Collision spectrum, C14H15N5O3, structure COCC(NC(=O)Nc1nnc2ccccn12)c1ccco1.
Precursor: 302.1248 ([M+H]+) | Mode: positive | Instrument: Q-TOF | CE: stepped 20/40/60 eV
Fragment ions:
moz: [161.046,135.067,93.046,94.053,302.125,125.060,178.073,95.051]
int: [100,83,33,15,15,8,7,5]
CCS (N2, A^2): 170.0
